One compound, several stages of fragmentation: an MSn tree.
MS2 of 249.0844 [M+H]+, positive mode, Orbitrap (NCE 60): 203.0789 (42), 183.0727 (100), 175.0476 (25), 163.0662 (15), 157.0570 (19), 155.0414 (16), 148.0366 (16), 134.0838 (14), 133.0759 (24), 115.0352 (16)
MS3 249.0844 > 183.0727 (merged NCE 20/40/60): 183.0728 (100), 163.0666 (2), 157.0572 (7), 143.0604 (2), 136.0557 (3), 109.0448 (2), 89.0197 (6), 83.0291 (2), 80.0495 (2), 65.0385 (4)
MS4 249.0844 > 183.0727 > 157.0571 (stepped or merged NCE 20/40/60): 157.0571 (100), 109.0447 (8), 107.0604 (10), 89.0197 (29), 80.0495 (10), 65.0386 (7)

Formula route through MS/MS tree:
C10H12F3N2O2+ -(CH3FO2)-> C9H9F2N2+ -(C2H2)-> C7H7F2N2+
Formula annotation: C10H11F3N2O2
Write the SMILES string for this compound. CC(C(=O)O)n1nc(C(F)(F)F)c2c1CCC2
